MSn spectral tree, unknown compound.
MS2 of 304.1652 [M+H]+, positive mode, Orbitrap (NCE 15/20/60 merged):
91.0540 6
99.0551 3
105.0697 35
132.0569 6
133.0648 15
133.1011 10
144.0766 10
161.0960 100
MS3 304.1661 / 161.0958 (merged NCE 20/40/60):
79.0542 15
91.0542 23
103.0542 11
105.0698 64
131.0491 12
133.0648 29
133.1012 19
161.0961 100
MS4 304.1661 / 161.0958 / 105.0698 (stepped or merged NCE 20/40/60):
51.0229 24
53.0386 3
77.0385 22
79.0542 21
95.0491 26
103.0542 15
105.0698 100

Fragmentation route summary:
C16H22N3O3+, minus C5H9N3O2 gives C11H13O+, minus C3H4O gives C8H9+
{"formula": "C16H21N3O3", "smiles": "CCc1cccc2c1OCCC2NC(=O)N1CCNC(=O)C1"}
